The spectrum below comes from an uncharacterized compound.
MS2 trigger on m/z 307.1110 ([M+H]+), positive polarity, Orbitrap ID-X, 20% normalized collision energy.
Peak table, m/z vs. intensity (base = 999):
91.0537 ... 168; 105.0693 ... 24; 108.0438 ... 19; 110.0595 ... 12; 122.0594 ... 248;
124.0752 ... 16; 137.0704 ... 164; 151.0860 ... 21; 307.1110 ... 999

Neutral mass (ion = [M+H]+): 307.1110 - 1.0073 = 306.1037 Da.
Accurate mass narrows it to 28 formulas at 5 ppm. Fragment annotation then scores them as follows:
C15H18N2O3S -0.3 ppm, 100%
C13H12F2N6O -1.1 ppm, 100%
C8H18N8OS2 -2.5 ppm, 100%
C12H16F2N2O5 +3.3 ppm, 100%
C15H18N2O3S or C13H12F2N6O? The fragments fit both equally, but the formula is C15H18N2O3S (-0.3 ppm, RDBE 8).
Fragment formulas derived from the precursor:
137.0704 C7H9N2O+, loss of C8H10O2S
122.0594 C7H8NO+, loss of C8H11NO2S
91.0537 C7H7+, loss of C8H12N2O3S; benzyl/tropylium
Fragmentation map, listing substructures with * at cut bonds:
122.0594 *Cc1cccnc1OC
91.0537 *Cc1ccccc1
It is N-[(2-METHOXYPYRIDIN-3-YL)METHYL]-N-METHYL-1-PHENYLMETHANESULFONAMIDE, C15H18N2O3S; SMILES string c1cccc(CS(=O)(=O)N(C)Cc2cccnc2OC)c1.
